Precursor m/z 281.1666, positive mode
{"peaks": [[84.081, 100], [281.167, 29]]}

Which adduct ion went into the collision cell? [M+H]+. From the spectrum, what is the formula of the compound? C15H21FN2O2. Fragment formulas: 84.081 C5H10N+. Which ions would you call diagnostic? 84.081 = tetrahydropyridinium (piperidine type). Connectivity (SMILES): CC(COc1cccc(F)c1)NC(=O)C1CCCCN1. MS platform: Bruker timsTOF Pro 2. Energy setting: 20/40/60 eV combined. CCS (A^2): 160.3.
